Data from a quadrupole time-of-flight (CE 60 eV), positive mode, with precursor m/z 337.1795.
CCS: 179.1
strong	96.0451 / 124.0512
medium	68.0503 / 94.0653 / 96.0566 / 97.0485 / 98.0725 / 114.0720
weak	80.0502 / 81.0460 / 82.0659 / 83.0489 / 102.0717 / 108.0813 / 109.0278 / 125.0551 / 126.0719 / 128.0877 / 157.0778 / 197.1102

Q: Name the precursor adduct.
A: [M+H]+
Q: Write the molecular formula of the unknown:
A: C15H21FN6O2
Q: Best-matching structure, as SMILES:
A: Cc1cc(CN2CC(F)CC2CNC(=O)Nc2ccnn2C)on1
